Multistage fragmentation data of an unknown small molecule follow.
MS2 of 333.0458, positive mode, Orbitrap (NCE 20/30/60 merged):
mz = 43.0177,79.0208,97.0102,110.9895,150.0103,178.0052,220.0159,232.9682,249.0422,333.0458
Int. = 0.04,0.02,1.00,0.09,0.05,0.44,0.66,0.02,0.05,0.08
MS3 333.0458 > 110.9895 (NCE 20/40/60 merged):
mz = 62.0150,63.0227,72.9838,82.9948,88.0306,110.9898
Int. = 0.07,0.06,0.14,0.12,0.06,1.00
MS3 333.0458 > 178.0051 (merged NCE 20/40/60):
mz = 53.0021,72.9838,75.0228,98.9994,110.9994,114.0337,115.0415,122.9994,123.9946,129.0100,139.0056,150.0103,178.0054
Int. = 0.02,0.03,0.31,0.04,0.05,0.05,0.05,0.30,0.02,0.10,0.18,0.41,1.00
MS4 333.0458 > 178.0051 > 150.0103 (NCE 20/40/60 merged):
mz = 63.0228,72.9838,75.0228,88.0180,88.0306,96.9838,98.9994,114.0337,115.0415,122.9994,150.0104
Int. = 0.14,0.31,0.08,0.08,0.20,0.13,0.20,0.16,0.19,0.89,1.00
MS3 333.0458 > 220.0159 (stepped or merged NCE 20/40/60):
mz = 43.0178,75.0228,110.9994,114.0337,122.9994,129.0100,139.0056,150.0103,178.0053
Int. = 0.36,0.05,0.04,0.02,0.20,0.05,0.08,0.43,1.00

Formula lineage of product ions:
C16H14ClN2O2S+ -(C7H9NOS)-> C9H5ClNO+ -(CO)-> C8H5ClN+
C16H14ClN2O2S+ -(C5H7NS)-> C11H7ClNO2+
1. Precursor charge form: [M+H]+
2. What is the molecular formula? C16H13ClN2O2S
3. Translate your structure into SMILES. Cc1onc(-c2ccccc2Cl)c1C(=O)NCc1ccsc1
